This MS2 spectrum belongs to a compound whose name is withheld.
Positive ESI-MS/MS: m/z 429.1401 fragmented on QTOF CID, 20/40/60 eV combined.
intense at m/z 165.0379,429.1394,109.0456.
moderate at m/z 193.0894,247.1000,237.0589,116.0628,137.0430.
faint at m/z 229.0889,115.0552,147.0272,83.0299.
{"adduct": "[M+H]+", "fragments": "247.1000 C12H12FN4O+; 237.0589 C12H13O3S+; 109.0456 C7H6F+", "formula": "C21H21FN4O3S", "smiles": "O=C(CCS(=O)(=O)c1ccc2c(c1)CCC2)Nc1ncn(Cc2cccc(F)c2)n1"}
